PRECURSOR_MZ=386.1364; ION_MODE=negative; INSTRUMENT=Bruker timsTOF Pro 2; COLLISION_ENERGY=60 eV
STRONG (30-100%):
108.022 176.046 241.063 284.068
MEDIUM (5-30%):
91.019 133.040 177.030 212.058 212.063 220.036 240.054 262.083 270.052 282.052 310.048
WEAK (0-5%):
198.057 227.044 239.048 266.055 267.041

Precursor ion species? [M-H]-
Monoisotopic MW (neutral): 387.1430
Precursor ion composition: C19H20N3O6-
Dominant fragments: 310.048 C15H8N3O5-; 284.068 C14H10N3O4-; 220.036 C9H6N3O4-; 176.046 C8H6N3O2-; 108.022 C4H2N3O-
Determine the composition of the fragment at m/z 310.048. C15H8N3O5-
Interpret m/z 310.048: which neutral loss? C4H12O
What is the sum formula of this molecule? C19H21N3O6
Q: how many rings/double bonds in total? 11
Detected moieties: ester; phenol; methoxy; aniline nitrogen; benzene ring; pyrimidine
SMILES: COc1cc(C2C(C(=O)OC(C)C)=C(C)Nc3[nH]c(=O)[nH]c(=O)c32)ccc1O
